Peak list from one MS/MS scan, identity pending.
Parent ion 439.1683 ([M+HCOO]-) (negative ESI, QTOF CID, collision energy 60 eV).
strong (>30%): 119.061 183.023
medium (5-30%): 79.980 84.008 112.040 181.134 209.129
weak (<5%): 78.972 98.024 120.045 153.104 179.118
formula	C18H26N4O4S
smiles	CC1CCCN(C(=O)C2CC(=O)N(c3cccc(S(N)(=O)=O)c3)C2)C1CN
name	3-{4-[2-(aminomethyl)-3-methylpiperidine-1-carbonyl]-2-oxopyrrolidin-1-yl}benzene-1-sulfonamide
